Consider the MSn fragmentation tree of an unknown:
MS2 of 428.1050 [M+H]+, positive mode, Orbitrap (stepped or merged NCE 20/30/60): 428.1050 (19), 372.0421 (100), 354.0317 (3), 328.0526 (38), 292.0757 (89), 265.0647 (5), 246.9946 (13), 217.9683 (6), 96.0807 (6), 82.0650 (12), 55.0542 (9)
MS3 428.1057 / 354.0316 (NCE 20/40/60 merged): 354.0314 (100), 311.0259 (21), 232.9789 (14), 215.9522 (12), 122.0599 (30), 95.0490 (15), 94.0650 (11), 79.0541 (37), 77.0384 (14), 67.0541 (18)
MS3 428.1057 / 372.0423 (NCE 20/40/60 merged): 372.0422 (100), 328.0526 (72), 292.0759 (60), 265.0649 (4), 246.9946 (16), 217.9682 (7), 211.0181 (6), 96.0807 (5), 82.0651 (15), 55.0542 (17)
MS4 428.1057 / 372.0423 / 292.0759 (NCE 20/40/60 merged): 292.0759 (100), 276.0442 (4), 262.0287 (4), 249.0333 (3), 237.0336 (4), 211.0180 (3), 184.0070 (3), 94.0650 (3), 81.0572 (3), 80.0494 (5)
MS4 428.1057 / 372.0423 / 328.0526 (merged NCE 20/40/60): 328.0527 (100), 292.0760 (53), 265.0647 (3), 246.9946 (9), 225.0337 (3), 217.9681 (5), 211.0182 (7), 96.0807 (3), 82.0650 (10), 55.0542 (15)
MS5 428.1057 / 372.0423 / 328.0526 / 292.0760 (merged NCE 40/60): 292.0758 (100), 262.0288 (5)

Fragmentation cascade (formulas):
C18H21Cl2FN5O2+, minus C4H10O gives C14H11Cl2FN5O+
C18H21Cl2FN5O2+, minus C4H8 gives C14H13Cl2FN5O2+, minus CHClO2 gives C13H12ClFN5+
C18H21Cl2FN5O2+, minus C4H8 gives C14H13Cl2FN5O2+, minus CO2 gives C13H13Cl2FN5+, minus ClH gives C13H12ClFN5+
Formula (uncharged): C18H20Cl2FN5O2. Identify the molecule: TERT-BUTYL 3-(2,7-DICHLORO-8-FLUOROPYRIDO[4,3-D]PYRIMIDIN-4-YL)-3,8-DIAZABICYCLO[3.2.1]OCTANE-8-CARBOXYLATE. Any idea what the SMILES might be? CC(C)(C)OC(=O)N1C2CCC1CN(c1nc(Cl)nc3c(F)c(Cl)ncc13)C2.
